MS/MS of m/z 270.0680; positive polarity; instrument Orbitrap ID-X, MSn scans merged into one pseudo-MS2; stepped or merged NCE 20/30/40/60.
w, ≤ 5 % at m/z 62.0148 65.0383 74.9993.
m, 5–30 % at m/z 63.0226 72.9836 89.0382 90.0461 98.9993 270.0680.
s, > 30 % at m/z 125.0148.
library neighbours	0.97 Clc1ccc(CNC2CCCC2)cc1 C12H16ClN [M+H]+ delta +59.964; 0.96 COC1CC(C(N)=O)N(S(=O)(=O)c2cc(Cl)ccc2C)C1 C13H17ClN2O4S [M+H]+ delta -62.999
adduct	[M+H]+
formula	C16H12ClNO
precursor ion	C16H13ClNO+
diagnostic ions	125.0148 = chlorobenzyl
rdbe	11
class	Indoles and derivatives / N-alkylindoles
smiles	c1(Cn2cc(C=O)c3ccccc32)ccc(Cl)cc1
name	Oncrasin-1
